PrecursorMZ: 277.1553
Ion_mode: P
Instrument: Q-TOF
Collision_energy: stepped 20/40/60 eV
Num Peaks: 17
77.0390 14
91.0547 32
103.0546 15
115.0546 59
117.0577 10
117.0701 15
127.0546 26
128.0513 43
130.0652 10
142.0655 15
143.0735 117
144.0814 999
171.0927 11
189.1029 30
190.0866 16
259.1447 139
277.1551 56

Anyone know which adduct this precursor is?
[M+H]+
Formula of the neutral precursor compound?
C15H20N2O3
State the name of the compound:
N-(1,3-dihydroxy-2-methylpropan-2-yl)-2-(3-methyl-1H-indol-1-yl)acetamide
Translate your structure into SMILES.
Cc1cn(CC(=O)NC(C)(CO)CO)c2ccccc12
